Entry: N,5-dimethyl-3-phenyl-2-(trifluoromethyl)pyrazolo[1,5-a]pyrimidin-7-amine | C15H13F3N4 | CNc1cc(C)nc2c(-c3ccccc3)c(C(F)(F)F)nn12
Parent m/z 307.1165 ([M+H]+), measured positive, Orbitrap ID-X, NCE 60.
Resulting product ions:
S (>30%):
80.0493	197.0946	211.1105	212.1183	232.0691
M (5-30%):
56.0494	157.0759	183.0916	191.0414	204.0620	210.1025 [C13H12N3+]	212.0621	237.1136 [C14H13N4+]	238.1213 [C14H14N4+]	247.0976 [C15H11N4+]	252.0757	260.0992 [C14H12F2N3+]	307.1165 [C15H14F3N4+]
W (<5%):
267.1040 [C15H12FN4+]
